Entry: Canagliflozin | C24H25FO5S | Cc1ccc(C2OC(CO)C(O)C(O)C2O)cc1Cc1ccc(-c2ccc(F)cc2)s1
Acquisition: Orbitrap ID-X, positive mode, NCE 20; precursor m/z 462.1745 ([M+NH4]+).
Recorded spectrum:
strong (>30%): 147.0799 [C10H11O+] 191.0319 [C11H8FS+] 249.1115 [C14H17O4+] 267.1219
medium (5-30%): 103.0384 [C4H7O3+] 171.0802 [C12H11O+] 231.1009 [C14H15O3+] 349.1052 [C22H18FOS+]
